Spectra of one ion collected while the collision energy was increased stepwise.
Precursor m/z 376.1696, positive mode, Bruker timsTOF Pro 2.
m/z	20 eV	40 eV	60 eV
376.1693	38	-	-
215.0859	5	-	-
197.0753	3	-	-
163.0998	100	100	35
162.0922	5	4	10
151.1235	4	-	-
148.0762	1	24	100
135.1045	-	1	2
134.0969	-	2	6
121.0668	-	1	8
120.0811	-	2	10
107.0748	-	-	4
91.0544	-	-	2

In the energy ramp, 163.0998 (C10H13NO+) starts as the base peak and 148.0762 (C9H10NO+) ends as it.
ADDUCT: [M+H]+
FRAGMENTS: 163.0998 C10H13NO+; 148.0762 C9H10NO+
FORMULA: C19H25N3O3S
SMILES: CCc1nc(S(=O)(=O)N2CCOc3c(C)cc(C)cc32)cn1CC1CC1
